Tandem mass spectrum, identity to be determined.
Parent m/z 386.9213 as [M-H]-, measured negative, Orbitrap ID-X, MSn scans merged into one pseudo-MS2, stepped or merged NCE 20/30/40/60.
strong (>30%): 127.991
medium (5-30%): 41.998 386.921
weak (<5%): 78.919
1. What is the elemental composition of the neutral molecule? C13H10BrClN2O3S
2. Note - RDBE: 9
3. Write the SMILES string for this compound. O=C(Cc1ccc(Br)cc1)NS(=O)(=O)c1ccc(Cl)cn1
